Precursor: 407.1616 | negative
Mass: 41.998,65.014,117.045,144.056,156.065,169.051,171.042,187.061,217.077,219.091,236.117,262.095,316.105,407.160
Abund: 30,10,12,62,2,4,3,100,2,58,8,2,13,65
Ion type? [M-H]-
Top-ranked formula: C24H20N6O
rdbe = 18
Functional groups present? amide; benzene ring; pyridine; imidazole; pyrazole
Tentative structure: O=C(NC(Cc1ccccc1)c1nc2ccccc2[nH]1)c1cc(-c2ccccn2)n[nH]1
MS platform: Orbitrap ID-X
Collision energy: stepped or merged NCE 20/30/60
